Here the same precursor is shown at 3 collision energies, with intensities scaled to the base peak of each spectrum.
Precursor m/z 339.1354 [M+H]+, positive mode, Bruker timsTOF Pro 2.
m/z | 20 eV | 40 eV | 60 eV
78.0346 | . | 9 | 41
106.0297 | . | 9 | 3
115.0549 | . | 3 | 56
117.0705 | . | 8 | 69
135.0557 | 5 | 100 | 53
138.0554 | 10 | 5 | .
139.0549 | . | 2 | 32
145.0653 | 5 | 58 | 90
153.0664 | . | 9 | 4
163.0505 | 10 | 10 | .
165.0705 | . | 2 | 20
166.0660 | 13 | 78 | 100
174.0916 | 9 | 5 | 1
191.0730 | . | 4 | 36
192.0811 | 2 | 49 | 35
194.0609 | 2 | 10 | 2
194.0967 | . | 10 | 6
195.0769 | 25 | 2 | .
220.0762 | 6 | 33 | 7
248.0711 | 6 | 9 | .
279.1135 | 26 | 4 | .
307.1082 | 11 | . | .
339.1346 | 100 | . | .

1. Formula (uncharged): C19H18N2O4
2. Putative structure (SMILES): COC(=O)c1cc(C(=O)N(C)C(C)c2cc3ccccc3o2)ccn1
